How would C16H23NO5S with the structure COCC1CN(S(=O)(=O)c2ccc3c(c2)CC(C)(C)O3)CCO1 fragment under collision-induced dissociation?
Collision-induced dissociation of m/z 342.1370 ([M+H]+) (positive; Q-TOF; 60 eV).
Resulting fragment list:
77.0392 184
79.0552 131
91.0548 999
93.0705 95
103.0547 132
104.0624 160
107.0496 166
115.0548 108
117.0707 289
119.0862 241
121.0651 94
128.0622 81
131.0493 84
132.0577 176
147.0812 219
163.0759 149
